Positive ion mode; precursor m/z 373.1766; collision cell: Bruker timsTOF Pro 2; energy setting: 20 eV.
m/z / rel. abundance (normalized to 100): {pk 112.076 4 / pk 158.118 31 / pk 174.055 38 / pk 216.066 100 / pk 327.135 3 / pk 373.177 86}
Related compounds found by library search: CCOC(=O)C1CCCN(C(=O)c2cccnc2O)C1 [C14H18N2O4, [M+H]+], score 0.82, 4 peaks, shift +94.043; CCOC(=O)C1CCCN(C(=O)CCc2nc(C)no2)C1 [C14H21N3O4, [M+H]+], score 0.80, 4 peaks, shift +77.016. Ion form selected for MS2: [M+H]+. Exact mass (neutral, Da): 372.1685. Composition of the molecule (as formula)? C20H24N2O5. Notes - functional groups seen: ester; amide; imide; benzene ring; piperidine. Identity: ethyl 1-[3-(5-methyl-1,3-dioxo-2,3-dihydro-1H-isoindol-2-yl)propanoyl]piperidine-3-carboxylate. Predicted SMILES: CCOC(=O)C1CCCN(C(=O)CCN2C(=O)c3ccc(C)cc3C2=O)C1.
